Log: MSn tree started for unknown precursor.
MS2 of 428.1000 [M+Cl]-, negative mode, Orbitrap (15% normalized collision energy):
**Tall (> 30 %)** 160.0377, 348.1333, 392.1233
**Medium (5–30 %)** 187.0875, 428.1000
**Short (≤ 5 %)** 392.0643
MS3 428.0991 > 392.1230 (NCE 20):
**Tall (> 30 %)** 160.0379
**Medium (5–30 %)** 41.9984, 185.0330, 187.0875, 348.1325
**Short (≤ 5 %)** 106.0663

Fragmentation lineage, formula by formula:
C19H18ClF3N3O3- -(ClH)-> C19H17F3N3O3-
Q: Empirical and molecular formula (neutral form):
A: C19H18F3N3O3
Q: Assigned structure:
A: FC(F)(F)c1ccccc1NC(=O)NCC1CN(c2ccc(C)cc2)C(=O)O1
